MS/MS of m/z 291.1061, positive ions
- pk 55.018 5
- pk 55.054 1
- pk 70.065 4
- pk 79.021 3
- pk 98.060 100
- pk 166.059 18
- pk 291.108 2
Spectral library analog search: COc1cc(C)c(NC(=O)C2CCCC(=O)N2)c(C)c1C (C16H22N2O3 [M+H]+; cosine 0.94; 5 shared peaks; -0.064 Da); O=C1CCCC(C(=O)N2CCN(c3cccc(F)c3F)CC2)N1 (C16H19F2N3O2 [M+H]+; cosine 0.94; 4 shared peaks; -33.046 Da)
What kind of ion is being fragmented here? [M+H]+
Formula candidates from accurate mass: C11H13F3N4O2 (-0.8 ppm), C6H14ClF3N8 (+2.1 ppm), C14H20F2S2 (+4.7 ppm); 20 CHNOPSFCl formulas within 5 ppm
What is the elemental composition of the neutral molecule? C11H13F3N4O2
Count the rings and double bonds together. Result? 6
Structural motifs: amide, lactam, pyrazole, trifluoromethyl
Identify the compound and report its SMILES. n1(CC(F)(F)F)cc(NC(=O)C2CCCC(=O)N2)cn1
Which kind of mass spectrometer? Orbitrap ID-X
Which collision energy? 30% (normalized)
